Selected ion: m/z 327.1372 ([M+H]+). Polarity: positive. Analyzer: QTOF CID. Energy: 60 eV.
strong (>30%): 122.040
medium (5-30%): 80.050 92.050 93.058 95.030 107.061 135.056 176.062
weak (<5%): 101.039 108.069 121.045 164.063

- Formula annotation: C16H15FN6O
- Can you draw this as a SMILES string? O=C(NCc1ccncc1)NCc1nc(-c2ccc(F)cc2)n[nH]1
